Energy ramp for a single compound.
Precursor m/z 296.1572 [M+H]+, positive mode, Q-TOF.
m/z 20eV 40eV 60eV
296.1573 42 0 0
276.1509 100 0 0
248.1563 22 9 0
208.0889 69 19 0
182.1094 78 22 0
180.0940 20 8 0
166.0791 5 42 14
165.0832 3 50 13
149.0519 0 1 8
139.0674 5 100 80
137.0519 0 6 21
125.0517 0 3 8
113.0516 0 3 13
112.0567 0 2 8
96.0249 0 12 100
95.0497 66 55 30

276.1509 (C15H19FN3O+) dominates at low energy and 96.0249 (C5H3FN+) at high energy.
What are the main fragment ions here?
276.1509 C15H19FN3O+, 248.1563 C14H19FN3+, 208.0889 C10H11FN3O+, 96.0249 C5H3FN+, 95.0497 C6H7O+
What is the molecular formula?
C15H19F2N3O
Give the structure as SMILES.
O=C(N1CCN(c2cccc(F)n2)CC1)C1(F)CCCC1
